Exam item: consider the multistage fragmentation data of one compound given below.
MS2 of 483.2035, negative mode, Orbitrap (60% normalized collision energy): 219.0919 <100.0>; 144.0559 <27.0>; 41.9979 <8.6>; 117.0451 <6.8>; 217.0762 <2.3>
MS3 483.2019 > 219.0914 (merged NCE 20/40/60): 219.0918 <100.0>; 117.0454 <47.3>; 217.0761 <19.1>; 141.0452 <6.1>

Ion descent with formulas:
C28H27N4O4- -(C13H16N2O4)-> C15H11N2-
PRECURSOR_TYPE: [M+HCOO]-
Empirical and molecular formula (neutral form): C27H26N4O2
Q: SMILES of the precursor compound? COCCn1cc(C(=O)NC(Cc2ccccc2)c2nc3ccccc3[nH]2)c2ccccc21
